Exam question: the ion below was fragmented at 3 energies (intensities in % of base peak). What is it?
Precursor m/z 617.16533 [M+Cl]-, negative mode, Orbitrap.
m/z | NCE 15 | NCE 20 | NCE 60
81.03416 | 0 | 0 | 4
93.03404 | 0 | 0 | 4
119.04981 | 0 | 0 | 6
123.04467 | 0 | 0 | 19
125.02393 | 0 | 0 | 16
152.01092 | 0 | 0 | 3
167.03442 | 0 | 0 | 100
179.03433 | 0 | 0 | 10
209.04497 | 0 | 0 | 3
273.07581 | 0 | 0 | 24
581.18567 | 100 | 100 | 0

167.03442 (C8H7O4-) becomes the base peak at high energy, while 581.18567 (C27H33O14-) holds that role at low energy.
FRAGMENTS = 581.18567 C27H33O14-; 273.07581 C15H13O5-; 167.03442 C8H7O4-; 125.02393 C6H5O3-; 123.04467 C7H7O2-
FORMULA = C27H34O14
NAME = naringin dihydrochalcone
SMILES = CC1OC(OC2C(Oc3cc(O)c(C(=O)CCc4ccc(O)cc4)c(O)c3)OC(CO)C(O)C2O)C(O)C(O)C1O
